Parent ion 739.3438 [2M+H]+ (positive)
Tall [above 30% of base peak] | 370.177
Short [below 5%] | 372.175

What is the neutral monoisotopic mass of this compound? 369.1689. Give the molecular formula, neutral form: C20H23N3O4. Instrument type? Bruker timsTOF Pro 2. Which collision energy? 20 eV. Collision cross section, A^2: 274.4.
